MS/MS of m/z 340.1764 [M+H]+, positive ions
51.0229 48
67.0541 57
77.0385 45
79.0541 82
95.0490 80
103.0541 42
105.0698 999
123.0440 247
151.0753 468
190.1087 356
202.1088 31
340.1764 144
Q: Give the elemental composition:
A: C18H21N5O2
Q: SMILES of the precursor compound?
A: C(Nc1nn[nH]n1)c1cccc(OCC)c1OCc1ccc(C)cc1
Q: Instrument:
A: Orbitrap ID-X, MSn scans merged into one pseudo-MS2
Q: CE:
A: merged NCE 15/20/40/60
